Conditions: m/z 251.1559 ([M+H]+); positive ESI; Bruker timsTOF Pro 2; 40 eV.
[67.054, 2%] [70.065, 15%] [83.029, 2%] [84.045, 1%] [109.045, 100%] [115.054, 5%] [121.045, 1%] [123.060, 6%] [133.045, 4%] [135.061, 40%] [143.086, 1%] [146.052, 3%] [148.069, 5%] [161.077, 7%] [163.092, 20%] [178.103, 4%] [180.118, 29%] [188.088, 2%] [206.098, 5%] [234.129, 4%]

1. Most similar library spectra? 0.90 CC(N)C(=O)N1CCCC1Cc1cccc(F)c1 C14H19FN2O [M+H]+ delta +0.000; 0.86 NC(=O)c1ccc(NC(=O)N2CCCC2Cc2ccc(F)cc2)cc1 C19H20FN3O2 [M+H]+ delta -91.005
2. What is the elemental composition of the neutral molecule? C14H19FN2O
3. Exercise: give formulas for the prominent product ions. 180.118 C11H15FN+; 135.061 C9H8F+; 109.045 C7H6F+
4. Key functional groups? amide; primary amine; benzene ring; pyrrolidine; aryl fluoride
5. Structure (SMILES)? C1(Cc2cccc(F)c2)CCCN1C(=O)CCN
